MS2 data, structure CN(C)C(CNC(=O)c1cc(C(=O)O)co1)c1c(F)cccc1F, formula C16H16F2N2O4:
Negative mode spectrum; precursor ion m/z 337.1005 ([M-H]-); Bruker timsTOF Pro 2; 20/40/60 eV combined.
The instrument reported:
mass,Relative
93.015,13
110.025,4
113.021,11
114.035,2
134.042,62
179.100,46
200.052,4
203.099,5
228.047,6
229.055,7
245.110,13
273.105,100
293.111,37
337.102,8
Collision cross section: 185.7
